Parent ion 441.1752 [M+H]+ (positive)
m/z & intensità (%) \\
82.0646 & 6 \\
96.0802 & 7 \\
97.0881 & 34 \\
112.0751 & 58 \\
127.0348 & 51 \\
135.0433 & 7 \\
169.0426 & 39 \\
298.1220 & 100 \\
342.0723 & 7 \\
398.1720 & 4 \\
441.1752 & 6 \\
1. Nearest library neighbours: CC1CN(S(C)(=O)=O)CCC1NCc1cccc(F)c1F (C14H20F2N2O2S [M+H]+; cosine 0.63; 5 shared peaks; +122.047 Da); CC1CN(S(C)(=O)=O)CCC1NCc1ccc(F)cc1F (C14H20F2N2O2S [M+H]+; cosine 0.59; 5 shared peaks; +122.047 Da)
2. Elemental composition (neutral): C20H26F2N4O3S
3. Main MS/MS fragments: 342.0723 C14H14F2N3O3S+, 298.1220 C13H20N3O3S+, 127.0348 C7H5F2+, 97.0881 C6H11N+, 96.0802 C6H10N+
4. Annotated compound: N-[(2,4-DIFLUOROPHENYL)METHYL]-3-[(4-METHYLPIPERIDIN-1-YL)SULFONYL]-1-PROPYL-1H-PYRAZOLE-4-CARBOXAMIDE
5. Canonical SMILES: CCCn1cc(C(=O)NCc2ccc(F)cc2F)c(S(=O)(=O)N2CCC(C)CC2)n1
6. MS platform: Orbitrap ID-X
7. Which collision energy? NCE 30
